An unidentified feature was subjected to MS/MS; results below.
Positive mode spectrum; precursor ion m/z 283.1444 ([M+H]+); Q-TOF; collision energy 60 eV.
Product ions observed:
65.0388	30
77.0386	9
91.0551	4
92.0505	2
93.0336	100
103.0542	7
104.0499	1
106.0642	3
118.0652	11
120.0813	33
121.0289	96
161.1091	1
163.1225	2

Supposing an [M+H]+ ion, M works out to 283.1444 - 1.0073 = 282.1371 Da.
10 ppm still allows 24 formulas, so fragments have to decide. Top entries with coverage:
C17H18N2O2 +1.0 ppm, 100%
C10H18N8S -1.4 ppm, 100%
C14H19FN2O3 -3.0 ppm, 100%
C12H19ClN6 +4.1 ppm, 100%
C17H18N2O2 and C10H18N8S tie on the fragments. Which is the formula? C17H18N2O2 (+1.0 ppm, RDBE 10).
Reading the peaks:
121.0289 C7H5O2+, loss of C10H14N2
120.0813 C8H10N+, loss of C9H9NO2
118.0652 C8H8N+, loss of C9H11NO2
103.0542 C8H7+, loss of C9H12N2O2
93.0336 C6H5O+, loss of C11H14N2O
91.0551 C7H7+, loss of C10H12N2O2
77.0386 C6H5+, loss of C11H14N2O2; phenyl
65.0388 C5H5+, loss of C12H14N2O2
Fragmentation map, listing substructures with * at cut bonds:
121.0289 *C(=O)c1ccc(O)cc1
93.0336 *c1ccc(O)cc1
77.0386 *c1ccccc1
The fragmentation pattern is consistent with O=C(c1ccc(O)cc1)N1CCN(c2ccccc2)CC1, formula C17H18N2O2.
